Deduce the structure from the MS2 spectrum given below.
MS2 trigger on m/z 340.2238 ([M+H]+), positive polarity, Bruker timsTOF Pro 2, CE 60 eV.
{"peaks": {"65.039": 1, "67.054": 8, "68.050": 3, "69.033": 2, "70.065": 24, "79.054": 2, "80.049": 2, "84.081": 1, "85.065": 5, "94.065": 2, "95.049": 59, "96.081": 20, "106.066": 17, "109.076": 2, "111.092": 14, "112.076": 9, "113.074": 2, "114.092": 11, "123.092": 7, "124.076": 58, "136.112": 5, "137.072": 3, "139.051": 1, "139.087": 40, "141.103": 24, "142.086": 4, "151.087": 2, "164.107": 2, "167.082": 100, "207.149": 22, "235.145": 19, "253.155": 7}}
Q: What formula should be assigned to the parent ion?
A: C17H30N3O4+
Q: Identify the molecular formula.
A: C17H29N3O4
Q: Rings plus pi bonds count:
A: 5
Q: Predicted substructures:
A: amide; lactam; alcohol; tertiary amine; morpholine
Q: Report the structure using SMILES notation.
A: N1(CCN2CCOCC2)CCCC(NC(=O)C2(O)CCCC2)C1=O
